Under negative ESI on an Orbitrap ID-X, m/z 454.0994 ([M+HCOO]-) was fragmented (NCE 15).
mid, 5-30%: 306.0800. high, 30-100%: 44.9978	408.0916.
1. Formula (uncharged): C19H18ClF2N3O3
2. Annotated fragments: 408.0916 C19H17ClF2N3O3-, 44.9978 CHO2-
3. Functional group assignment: carboxylic acid; primary amine; aniline nitrogen; benzene ring; pyridine; pyrrolidine; aryl fluoride
4. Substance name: Sitafloxacin
5. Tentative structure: NC1CN(c2c(F)cc3c(=O)c(C(=O)O)cn(C4CC4F)c3c2Cl)CC12CC2
